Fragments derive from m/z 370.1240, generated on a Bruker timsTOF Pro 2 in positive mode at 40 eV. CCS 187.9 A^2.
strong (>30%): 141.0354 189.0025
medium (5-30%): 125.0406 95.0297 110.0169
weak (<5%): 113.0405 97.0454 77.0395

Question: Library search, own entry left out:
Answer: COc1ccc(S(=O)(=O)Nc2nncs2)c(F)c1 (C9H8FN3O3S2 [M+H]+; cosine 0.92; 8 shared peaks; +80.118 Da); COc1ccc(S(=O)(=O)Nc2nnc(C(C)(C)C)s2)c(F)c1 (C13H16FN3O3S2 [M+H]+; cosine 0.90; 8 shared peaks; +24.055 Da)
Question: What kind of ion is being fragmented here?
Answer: [M+H]+
Question: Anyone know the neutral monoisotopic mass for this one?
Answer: 369.1159
Question: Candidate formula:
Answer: C16H20FN3O4S
Question: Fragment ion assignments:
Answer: 189.0025 C7H6FO3S+, 125.0406 C7H6FO+, 95.0297 C6H4F+
Question: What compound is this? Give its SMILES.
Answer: COc1ccc(S(=O)(=O)Nc2nnc(CC3CCCCC3)o2)c(F)c1
